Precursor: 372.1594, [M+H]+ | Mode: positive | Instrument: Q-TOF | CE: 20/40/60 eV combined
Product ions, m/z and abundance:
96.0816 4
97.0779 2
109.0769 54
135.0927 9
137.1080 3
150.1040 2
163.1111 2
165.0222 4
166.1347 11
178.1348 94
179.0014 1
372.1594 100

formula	C19H22ClN5O
smiles	Cn1ccnc1C1CCCN(CCc2nc(-c3cccc(Cl)c3)no2)C1
name	1-{2-[3-(3-chlorophenyl)-1,2,4-oxadiazol-5-yl]ethyl}-3-(1-methyl-1H-imidazol-2-yl)piperidine
